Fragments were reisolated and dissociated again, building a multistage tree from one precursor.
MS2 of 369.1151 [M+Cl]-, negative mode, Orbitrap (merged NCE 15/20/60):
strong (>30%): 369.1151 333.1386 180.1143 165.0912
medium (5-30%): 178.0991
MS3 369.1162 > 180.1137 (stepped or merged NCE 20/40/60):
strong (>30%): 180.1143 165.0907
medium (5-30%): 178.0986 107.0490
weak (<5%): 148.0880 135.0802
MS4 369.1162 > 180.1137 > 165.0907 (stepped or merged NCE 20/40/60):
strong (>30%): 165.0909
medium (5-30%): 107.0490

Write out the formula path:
C16H22ClN4O2S- -(C7H8ClNOS)-> C9H14N3O- -(CH3)-> C8H11N3O-
Formula	C16H22N4O2S
Smiles	CC(NC(=O)Nc1cc(C2CCCOC2)nn1C)c1cccs1
